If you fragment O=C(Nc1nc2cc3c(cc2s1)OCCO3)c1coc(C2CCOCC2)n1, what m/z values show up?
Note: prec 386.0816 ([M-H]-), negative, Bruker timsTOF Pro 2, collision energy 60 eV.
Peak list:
# S [>30%]
188.9995 216.9944 273.0563 149.9891 [C6H2N2OS-] 242.0929 220.0730 330.0555 [C15H12N3O4S-] 302.0627 [C14H12N3O3S-] 274.0647 [C13H12N3O2S-]
# M [5-30%]
135.9866 [C6H2NOS-] 178.9918 [C7H3N2O2S-] 301.0552
CCS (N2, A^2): 267.8
